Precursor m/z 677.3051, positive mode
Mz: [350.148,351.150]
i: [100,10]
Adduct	[2M+Na]+
Formula	C18H21N3O3
Fragments	350.148 C18H21N3NaO3+
Instrument	Bruker timsTOF Pro 2
Collision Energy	60 eV
Ccs	256.4
